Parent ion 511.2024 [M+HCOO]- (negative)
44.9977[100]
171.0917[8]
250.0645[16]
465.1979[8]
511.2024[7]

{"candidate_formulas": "C23H24F2N8O (+0.2 ppm), C20H33F2N2O6P (-0.5 ppm), C25H30N4O3S (+0.7 ppm), C16H37Cl2FN6O2S (-3.8 ppm), C17H29ClF2N8O3 (+4.9 ppm); 116 CHNOPSFCl formulas within 5 ppm", "formula": "C25H30N4O3S", "rdbe": "13", "smiles": "Cc1nn(-c2ccccc2)c(C)c1S(=O)(=O)N1CCC(C(=O)NCCc2ccccc2)CC1", "instrument": "Orbitrap ID-X", "collision_energy": "stepped or merged NCE 15/20/60"}
